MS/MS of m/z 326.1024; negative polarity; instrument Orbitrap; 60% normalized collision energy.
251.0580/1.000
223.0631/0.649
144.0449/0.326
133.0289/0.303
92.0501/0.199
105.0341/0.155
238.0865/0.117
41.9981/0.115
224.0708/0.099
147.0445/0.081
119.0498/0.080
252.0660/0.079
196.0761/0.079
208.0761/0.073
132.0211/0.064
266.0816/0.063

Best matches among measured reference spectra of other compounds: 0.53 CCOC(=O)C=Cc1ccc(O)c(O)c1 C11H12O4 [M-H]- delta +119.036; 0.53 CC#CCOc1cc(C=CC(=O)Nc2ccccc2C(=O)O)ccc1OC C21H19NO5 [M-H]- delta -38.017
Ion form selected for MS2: [M-H]-
Possible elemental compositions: C11H20ClF2N5S (+0.2 ppm), C13H26ClNO2S2 (+1.0 ppm), C18H17NO5 (-3.0 ppm), C11H22FN3O3S2 (+3.1 ppm); 27 CHNOPSFCl formulas within 5 ppm
Write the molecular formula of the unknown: C18H17NO5
Identify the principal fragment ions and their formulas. 251.0580 C15H9NO3-, 238.0865 C15H12NO2-, 147.0445 C9H7O2-, 144.0449 C9H6NO-, 133.0289 C8H5O2-, 105.0341 C7H5O-, 92.0501 C6H6N-, 41.9981 CNO-
Moieties: carboxylic acid, amide, methoxy, benzene ring
Chemical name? tranilast
Structure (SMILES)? COc1ccc(C=CC(=O)Nc2ccccc2C(=O)O)cc1OC
